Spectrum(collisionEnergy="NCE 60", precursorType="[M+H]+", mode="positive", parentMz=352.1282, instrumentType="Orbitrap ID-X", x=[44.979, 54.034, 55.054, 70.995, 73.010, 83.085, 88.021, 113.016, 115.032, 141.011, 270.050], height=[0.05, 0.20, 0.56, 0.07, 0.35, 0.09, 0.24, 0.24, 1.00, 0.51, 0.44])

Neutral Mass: 351.1217
Formula: C17H19F2N3OS
Precursor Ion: C17H20F2N3OS+
Fragments: 141.011 C5H5N2OS+, 115.032 C4H7N2S+, 55.054 C4H7+
Rdbe: 9
Smiles: Cc1nc(NC2CCCCC2)sc1C(=O)Nc1ccc(F)cc1F
Name: 2-(cyclohexylamino)-N-(2,4-difluorophenyl)-4-methyl-1,3-thiazole-5-carboxamide
